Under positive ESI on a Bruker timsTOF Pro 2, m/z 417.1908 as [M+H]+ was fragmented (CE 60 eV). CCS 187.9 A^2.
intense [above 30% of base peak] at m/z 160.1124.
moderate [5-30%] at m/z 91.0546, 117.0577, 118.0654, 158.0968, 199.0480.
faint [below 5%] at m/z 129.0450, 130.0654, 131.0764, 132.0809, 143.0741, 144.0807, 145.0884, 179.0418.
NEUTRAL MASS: 416.1824
FRAGMENTS: 160.1124 C11H14N+, 118.0654 C8H8N+, 91.0546 C7H7+
FORMULA: C22H23F3N4O
GROUPS: amide; aniline nitrogen; benzene ring; pyrrolidine; imidazole; trifluoromethyl
SMILES: CN(Cc1ccccc1N1CCCC1)C(=O)Cn1c(C(F)(F)F)nc2ccccc21
